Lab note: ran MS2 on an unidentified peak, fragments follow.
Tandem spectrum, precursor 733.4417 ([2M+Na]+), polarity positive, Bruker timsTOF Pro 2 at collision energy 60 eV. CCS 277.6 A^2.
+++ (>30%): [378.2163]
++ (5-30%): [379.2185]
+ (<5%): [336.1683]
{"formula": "C21H29N3O2", "smiles": "CC(C)Oc1cccc(CC(=O)NC2CCCc3cn(C(C)C)nc32)c1"}
